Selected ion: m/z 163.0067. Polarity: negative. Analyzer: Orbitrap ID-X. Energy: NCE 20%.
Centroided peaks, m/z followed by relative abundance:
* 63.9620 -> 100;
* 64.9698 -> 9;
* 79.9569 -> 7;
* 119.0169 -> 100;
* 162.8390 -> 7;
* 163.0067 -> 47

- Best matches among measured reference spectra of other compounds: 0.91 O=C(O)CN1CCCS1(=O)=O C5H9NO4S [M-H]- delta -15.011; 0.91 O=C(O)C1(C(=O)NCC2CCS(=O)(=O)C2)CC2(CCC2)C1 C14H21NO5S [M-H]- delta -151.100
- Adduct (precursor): [M-H]-
- Neutral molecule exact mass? 164.0143
- Which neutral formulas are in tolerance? C8H5ClN2 (-0.9 ppm), C5H8O4S (-2.2 ppm), C6HFN4O (+3.3 ppm)
- What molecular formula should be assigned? C5H8O4S
- MS2 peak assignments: 119.0169 C4H7O2S-; 79.9569 O3S-; 64.9698 HO2S-; 63.9620 O2S-
